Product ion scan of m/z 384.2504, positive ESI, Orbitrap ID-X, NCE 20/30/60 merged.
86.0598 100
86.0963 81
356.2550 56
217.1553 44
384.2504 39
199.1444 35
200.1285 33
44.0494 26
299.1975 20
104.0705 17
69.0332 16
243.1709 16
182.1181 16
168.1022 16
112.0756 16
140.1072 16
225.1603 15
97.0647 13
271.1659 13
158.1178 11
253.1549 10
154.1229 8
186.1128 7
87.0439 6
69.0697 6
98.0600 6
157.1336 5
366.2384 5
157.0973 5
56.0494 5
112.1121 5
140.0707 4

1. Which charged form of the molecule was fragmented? [M+H]+
2. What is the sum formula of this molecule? C19H33N3O5
3. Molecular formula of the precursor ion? C19H34N3O5+
4. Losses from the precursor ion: H2O (water) to 366.2384, CO (carbon monoxide) to 356.2550
5. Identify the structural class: Amino acids, peptides, and analogues
6. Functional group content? lactone, lactam
7. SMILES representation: CC(C)CC1NC(=O)C(C)NC(=O)C(CC(C)C)OC(=O)CCCNC1=O
8. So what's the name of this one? 2,8-Diisobutyl-5-methyl-1-oxa-4,7,10-triazacyclotetradecane-3,6,9,14-tetrone
